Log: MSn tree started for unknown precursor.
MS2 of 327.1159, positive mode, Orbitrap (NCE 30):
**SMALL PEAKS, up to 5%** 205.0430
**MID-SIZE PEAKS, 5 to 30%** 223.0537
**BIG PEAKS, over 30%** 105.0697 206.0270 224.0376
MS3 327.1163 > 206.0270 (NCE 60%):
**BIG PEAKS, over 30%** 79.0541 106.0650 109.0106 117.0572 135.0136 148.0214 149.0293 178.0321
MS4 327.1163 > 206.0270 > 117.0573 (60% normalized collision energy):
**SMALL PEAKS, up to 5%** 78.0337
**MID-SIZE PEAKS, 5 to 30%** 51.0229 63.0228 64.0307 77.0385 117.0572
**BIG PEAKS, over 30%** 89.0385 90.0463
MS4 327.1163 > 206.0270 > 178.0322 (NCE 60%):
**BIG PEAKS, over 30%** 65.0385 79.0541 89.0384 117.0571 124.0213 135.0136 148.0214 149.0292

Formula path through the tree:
C18H19N2O2S+ -(C8H11N)-> C10H8NO2S+ -(C2HO2S)-> C8H7N+
C18H19N2O2S+ -(C8H11N)-> C10H8NO2S+ -(CO)-> C9H8NOS+
Adduct: [M+H]+
Formula: C18H18N2O2S
Smiles: Cc1sc2ccn(C)c(=O)c2c1C(=O)NC(C)c1ccccc1
Name: 2,5-DIMETHYL-4-OXO-N-(1-PHENYLETHYL)-4H,5H-THIENO[3,2-C]PYRIDINE-3-CARBOXAMIDE
